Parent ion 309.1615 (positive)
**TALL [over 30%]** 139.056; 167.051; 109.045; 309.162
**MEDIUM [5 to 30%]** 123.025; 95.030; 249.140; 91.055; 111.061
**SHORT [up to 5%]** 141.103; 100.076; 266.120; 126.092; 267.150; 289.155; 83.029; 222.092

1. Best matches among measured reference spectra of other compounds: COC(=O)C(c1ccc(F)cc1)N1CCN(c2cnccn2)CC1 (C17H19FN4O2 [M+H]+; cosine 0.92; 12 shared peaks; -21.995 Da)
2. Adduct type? [M+H]+
3. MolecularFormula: C16H21FN2O3
4. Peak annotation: 249.140 C14H18FN2O+; 167.051 C9H8FO2+; 139.056 C8H8FO+; 123.025 C7H4FO+; 111.061 C7H8F+; 109.045 C7H6F+; 95.030 C6H4F+; 91.055 C7H7+
5. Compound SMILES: COC(=O)C(c1ccc(F)cc1)N1CCCN(C(C)=O)CC1
6. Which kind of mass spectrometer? Bruker timsTOF Pro 2
7. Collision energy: stepped 20/40/60 eV
8. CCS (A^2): 167.7
